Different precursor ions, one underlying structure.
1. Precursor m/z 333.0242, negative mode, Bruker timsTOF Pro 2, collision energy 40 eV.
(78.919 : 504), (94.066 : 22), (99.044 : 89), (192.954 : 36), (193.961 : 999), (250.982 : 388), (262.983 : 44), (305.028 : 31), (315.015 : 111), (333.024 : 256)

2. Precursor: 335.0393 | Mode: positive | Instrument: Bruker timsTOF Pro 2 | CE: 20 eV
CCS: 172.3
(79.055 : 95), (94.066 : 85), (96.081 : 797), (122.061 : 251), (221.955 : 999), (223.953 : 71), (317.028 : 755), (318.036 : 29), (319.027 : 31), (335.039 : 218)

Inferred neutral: 334.0315 from 333.0242 as [M-H]-; 334.0320 from 335.0393 as [M+H]+
1. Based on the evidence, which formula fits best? C15H15BrN2O2
2. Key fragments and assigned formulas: from the [M+H]+ precursor, 317.028 C15H14BrN2O+, 221.955 C9H5BrNO+, 122.061 C7H8NO+, 96.081 C6H10N+, 79.055 C6H7+
3. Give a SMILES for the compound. O=C(c1cc2c(Br)cccc2[nH]1)N1CC(O)C2(CC2)C1
